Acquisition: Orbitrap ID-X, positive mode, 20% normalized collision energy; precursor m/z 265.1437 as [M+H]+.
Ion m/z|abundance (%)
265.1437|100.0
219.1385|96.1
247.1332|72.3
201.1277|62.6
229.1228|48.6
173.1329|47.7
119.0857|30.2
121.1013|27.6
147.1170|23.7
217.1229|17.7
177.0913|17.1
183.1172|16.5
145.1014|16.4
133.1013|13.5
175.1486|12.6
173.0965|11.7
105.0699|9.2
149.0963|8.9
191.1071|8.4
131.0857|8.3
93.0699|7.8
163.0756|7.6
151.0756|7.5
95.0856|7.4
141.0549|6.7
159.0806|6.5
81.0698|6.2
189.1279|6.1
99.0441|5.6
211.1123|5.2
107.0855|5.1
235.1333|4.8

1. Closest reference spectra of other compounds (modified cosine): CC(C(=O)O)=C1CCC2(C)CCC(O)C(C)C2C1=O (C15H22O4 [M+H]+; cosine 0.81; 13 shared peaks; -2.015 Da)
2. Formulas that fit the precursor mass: C15H20O4 (+1.0 ppm), C8H17F5N4 (-3.5 ppm), C16H16N4 (-4.1 ppm), C9H21N4O3P (+4.9 ppm); 8 CHNOPSFCl formulas within 5 ppm
3. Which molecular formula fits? C15H20O4
4. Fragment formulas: 247.1332 C15H19O3+, 219.1385 C14H19O2+, 201.1277 C14H17O+
5. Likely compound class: Lipids and lipid-like molecules > Prenol lipids > Terpene lactones
6. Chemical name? (4R)-3-methylidene-4-[(E)-3-methyl-4-(4-methyl-5-oxooxolan-2-yl)but-2-enyl]oxolan-2-one
7. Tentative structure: C=C1C(=O)OCC1CC=C(C)CC1CC(C)C(=O)O1
8. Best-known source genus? Anthemis
